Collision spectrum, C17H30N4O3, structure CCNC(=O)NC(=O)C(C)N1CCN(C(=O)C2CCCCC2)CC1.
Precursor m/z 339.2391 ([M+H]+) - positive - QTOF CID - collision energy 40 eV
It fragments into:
83.086 84 C6H11+
84.069 2 C4H8N2+
84.081 2 C5H10N+
113.108 100 C6H13N2+
141.066 7 C6H9N2O2+
143.082 2 C6H11N2O2+
158.129 3 C7H16N3O+
184.109 52 C8H14N3O2+
223.180 8 C13H23N2O+
